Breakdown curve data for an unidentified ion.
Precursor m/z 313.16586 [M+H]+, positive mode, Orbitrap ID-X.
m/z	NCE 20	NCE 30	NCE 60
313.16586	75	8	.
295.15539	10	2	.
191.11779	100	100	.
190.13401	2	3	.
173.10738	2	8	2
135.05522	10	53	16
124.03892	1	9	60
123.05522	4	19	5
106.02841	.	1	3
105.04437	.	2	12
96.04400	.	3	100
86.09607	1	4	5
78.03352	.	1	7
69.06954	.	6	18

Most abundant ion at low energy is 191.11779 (C11H15N2O+); at high energy it is 96.04400 (C5H6NO+).
1. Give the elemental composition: C17H20N4O2
2. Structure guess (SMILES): O=C(NCCCCCNC(=O)c1ccccn1)c1ccccn1
3. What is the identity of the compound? N,N'-pentane-1,5-diyldipyridine-2-carboxamide
